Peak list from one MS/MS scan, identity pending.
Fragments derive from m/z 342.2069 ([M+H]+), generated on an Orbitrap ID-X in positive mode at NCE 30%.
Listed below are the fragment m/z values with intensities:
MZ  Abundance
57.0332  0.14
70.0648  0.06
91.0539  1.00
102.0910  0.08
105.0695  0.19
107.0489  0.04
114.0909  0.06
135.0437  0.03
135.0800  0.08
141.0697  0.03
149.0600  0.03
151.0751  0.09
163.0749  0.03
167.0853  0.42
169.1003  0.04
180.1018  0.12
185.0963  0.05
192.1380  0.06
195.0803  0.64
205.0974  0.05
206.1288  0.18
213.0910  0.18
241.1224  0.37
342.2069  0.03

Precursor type [M+H]+; M(neutral) = 342.2069 - 1.0073 = 341.1996 Da.
Within 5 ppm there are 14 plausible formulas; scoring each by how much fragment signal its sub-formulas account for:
C14H27N7OS -0.5 ppm, 68%
C21H27NO3 +1.6 ppm, 94%
C16H28ClN5O +4.1 ppm, 70%
C21H27NO3 (+1.6 ppm, RDBE 9) gives the best fit to the product ions.
Proposed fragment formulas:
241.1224 C16H17O2+, loss of C5H11NO
195.0803 C14H11O+, loss of C7H17NO2
167.0853 C13H11+, loss of C8H17NO3
105.0695 C8H9+, loss of C13H19NO3
91.0539 C7H7+, loss of C14H21NO3; benzyl/tropylium
Pieces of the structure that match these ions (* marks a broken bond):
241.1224 *Cc1cccc(OCC)c1OCc1ccccc1
195.0803 *Cc1cccc(*)c1OCc1ccccc1
91.0539 *Cc1ccccc1
The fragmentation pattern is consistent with CCOc1cccc(CNCC2CCCO2)c1OCc1ccccc1, formula C21H27NO3.
